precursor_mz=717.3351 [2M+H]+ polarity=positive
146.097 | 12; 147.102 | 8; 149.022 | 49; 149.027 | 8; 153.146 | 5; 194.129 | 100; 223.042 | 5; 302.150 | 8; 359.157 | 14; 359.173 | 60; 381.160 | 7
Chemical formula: C18H22N4O4. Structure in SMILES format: Cn1c(CC2CCCCC2NC(=O)c2cccc3c2OCO3)n[nH]c1=O. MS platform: Bruker timsTOF Pro 2. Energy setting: 60 eV. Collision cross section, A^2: 258.3.
